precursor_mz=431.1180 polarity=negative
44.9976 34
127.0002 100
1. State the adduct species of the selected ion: [M+Cl]-
2. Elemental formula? C22H21FN2O4
3. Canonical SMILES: c1cccc(F)c1OC1CC(C(=O)OC)N(C(=O)Cc2c[nH]c3ccccc23)C1
4. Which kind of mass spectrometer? Orbitrap ID-X
5. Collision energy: NCE 20%
